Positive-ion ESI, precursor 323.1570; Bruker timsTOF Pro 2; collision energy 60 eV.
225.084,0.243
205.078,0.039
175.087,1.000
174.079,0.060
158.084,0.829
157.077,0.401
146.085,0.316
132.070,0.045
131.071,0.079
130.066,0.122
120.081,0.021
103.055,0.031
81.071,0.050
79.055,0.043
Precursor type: [M+H]+. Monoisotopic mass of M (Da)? 322.1493. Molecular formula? C17H20F2N2O2. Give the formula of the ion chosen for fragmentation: C17H21F2N2O2+. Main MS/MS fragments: 225.084 C11H11F2N2O+, 174.079 C10H10N2O+, 158.084 C10H10N2+, 131.071 C9H9N+, 81.071 C6H9+. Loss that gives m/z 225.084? C6H10O. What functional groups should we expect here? alcohol, benzene ring, pyridine. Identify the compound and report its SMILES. Cc1cc(NC2CCC(O)CC2)c2cc(OC(F)F)ccc2n1. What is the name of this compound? 4-{[6-(difluoromethoxy)-2-methylquinolin-4-yl]amino}cyclohexan-1-ol.
